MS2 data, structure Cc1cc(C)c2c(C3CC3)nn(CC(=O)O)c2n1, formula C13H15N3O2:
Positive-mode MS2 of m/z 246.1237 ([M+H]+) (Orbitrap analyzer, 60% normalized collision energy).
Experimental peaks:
41.038:9 <C3H5+>; 79.054:6; 104.049:9; 106.065:9; 117.057:5
131.060:13 <C8H7N2+>; 131.073:16; 133.076:19; 146.096:11; 149.071:16
157.076:5 <C10H9N2+>; 158.084:12 <C10H10N2+>; 159.092:5; 160.087:100 <C9H10N3+>; 168.068:8 <C11H8N2+>
172.100:8 <C11H12N2+>; 173.107:26; 183.092:8 <C12H11N2+>; 184.087:10 <C11H10N3+>; 200.118:14 <C12H14N3+>
